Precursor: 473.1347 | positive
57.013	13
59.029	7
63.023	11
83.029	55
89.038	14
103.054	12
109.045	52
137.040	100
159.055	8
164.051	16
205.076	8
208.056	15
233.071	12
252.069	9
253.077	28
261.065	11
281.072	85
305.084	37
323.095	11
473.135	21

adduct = [M+H]+
formula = C22H16F4N6O2
diagnostic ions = 109.045 = fluorobenzyl
smiles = n1c(C(F)(F)F)nn2c1CN(C(=O)c1cc(Cc3n[nH]c(=O)c4ccccc34)ccc1F)CC2
name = Fluzoparib
instrument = Orbitrap ID-X, MSn scans merged into one pseudo-MS2
collision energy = NCE 20/40/45/60 merged
